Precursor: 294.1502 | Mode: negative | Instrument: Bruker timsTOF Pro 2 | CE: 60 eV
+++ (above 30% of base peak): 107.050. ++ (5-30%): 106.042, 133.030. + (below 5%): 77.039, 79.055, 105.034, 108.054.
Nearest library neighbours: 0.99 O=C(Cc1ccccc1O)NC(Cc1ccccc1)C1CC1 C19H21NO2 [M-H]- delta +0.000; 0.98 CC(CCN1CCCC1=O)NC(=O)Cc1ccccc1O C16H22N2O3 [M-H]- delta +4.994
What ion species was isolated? [M-H]-
Which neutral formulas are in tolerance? C19H21NO2 (+0.8 ppm), C14H21F4NO (+5.2 ppm), C13H23F2NO4 (-6.9 ppm); 20 CHNOPSFCl formulas within 10 ppm
Formula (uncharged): C19H21NO2
Annotated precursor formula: C19H20NO2-
Major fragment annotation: 133.030 C8H5O2-; 107.050 C7H7O-; 106.042 C7H6O-
Substructures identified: amide; phenol; benzene ring
Inferred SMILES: C(C(=O)NCC1(c2ccccc2C)CC1)c1ccccc1O
Which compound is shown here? 2-(2-hydroxyphenyl)-N-{[1-(2-methylphenyl)cyclopropyl]methyl}acetamide
